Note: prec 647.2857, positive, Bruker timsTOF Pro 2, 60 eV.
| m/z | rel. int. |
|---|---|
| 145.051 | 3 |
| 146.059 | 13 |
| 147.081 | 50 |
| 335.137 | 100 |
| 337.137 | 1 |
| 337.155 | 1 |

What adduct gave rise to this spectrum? [2M+Na]+. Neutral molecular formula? C18H20N2O3. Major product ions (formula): 335.137 C18H20N2NaO3+; 147.081 C10H11O+; 146.059 C7H9NNaO+. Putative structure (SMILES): CC1Cc2cc(CNC(=O)c3noc4c3CCCC4)ccc2O1. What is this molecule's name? N-[(2-methyl-2,3-dihydro-1-benzofuran-5-yl)methyl]-4,5,6,7-tetrahydro-1,2-benzoxazole-3-carboxamide.
